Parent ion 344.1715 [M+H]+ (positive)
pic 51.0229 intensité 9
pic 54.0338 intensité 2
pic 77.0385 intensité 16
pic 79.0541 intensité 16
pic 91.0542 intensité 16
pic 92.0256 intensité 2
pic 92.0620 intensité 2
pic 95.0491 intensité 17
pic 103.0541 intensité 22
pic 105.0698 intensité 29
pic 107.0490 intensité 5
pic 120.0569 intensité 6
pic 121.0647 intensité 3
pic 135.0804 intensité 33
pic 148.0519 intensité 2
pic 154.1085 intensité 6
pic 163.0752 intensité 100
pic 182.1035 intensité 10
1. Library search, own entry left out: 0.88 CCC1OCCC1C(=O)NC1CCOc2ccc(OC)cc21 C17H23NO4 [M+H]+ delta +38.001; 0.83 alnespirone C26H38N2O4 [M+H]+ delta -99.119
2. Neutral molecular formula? C17H21N5O3
3. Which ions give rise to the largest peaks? 163.0752 C10H11O2+; 135.0804 C9H11O+; 105.0698 C8H9+
4. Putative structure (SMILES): COc1ccc2c(c1)C(n1cc(CN3CCNC(=O)C3)nn1)CCO2
5. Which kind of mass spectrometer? Orbitrap ID-X, MSn scans merged into one pseudo-MS2
6. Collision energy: stepped or merged NCE 15/20/40/60
